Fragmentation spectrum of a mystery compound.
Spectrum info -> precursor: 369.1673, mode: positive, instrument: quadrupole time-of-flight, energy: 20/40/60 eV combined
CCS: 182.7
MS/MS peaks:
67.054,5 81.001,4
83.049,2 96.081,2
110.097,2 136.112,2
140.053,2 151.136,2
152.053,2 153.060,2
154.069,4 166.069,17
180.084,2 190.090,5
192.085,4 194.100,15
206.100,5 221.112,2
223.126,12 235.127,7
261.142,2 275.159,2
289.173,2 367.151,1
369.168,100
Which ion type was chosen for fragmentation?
[M+H]+
Proposed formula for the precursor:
C18H29N2O2S2+
Major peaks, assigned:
223.126 C12H19N2S+, 194.100 C11H16NS+, 166.069 C9H12NS+
Which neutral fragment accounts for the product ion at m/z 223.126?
C6H10O2S
Formula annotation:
C18H28N2O2S2
DBE:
6
Which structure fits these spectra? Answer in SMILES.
CS(=O)(=O)CC1(CN2CCCC(c3nc4c(s3)CCCC4)C2)CC1
